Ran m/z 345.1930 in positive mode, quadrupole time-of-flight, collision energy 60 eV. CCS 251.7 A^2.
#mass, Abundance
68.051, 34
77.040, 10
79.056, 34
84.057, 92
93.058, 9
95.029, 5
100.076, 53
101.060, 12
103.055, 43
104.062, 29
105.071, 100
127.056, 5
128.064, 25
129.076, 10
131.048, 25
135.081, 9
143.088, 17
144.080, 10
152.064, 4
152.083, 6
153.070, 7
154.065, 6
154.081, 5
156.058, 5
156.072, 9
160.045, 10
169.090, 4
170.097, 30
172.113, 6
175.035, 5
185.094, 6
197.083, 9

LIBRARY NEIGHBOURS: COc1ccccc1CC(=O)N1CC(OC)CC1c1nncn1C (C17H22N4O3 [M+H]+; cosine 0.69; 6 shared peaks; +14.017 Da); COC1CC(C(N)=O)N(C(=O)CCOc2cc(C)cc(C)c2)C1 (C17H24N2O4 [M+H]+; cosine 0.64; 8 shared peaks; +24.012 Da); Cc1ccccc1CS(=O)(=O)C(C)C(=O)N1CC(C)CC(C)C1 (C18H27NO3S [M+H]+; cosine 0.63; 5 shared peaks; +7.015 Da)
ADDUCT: [M+H]+
NEUTRAL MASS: 344.1848
FORMULA: C18H24N4O3
FRAGMENTS: 105.071 C8H9+; 103.055 C8H7+; 100.076 C5H10NO+; 84.057 C3H6N3+; 68.051 C4H6N+
DIAGNOSTIC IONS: 77.040 = phenyl
SMILES: C1C(OC)CC(c2nncn2C)N1C(=O)Cc1cccc(COC)c1
NAME: 1-[(2S,4R)-4-methoxy-2-(4-methyl-4H-1,2,4-triazol-3-yl)pyrrolidin-1-yl]-2-[3-(methoxymethyl)phenyl]ethan-1-one
